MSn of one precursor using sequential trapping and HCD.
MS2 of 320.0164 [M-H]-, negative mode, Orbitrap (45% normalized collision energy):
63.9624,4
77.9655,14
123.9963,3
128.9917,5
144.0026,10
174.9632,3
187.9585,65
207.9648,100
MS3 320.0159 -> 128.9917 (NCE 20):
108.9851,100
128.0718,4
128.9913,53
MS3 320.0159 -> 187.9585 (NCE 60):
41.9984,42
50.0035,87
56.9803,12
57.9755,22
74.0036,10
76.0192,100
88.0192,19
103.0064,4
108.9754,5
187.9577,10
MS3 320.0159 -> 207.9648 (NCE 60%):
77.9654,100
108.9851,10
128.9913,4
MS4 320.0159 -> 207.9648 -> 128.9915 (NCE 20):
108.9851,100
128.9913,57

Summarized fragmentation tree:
C12H12ClFNO4S- -(C6H9NO4S)-> C6H3ClF-
C12H12ClFNO4S- -(C6H8O2)-> C6H4ClFNO2S- -(HNO2S)-> C6H3ClF-
Question: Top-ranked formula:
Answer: C12H13ClFNO4S
Question: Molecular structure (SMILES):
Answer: O=C(O)C1CCC(NS(=O)(=O)c2ccc(Cl)cc2F)C1
